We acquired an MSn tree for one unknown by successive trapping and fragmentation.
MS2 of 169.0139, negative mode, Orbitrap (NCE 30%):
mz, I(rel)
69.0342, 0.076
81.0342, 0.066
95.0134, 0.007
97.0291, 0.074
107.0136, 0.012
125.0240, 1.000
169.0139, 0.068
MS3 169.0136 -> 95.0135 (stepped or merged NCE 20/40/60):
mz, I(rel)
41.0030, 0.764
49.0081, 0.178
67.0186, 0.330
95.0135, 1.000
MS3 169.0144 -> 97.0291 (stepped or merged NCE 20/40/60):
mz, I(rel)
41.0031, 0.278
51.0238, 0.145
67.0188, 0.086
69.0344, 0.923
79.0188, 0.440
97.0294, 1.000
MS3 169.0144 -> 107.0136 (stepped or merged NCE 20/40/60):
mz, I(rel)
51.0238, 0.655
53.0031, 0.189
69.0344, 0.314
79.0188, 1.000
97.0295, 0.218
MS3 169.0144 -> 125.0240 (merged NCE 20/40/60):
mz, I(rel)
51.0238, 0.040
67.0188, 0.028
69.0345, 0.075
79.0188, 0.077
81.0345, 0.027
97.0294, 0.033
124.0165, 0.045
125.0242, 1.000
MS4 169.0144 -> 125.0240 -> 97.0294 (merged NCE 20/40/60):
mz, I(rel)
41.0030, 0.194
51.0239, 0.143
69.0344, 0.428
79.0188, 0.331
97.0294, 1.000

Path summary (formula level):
C7H5O5- -(C2H2O3)-> C5H3O2-
C7H5O5- -(C2O3)-> C5H5O2-
C7H5O5- -(CH2O3)-> C6H3O2-
C7H5O5- -(CO2)-> C6H5O3- -(CO)-> C5H5O2-
{"adduct": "[M-H]-", "formula": "C7H6O5", "smiles": "O=C(O)c1cc(O)c(O)c(O)c1", "name": "Gallic acid"}
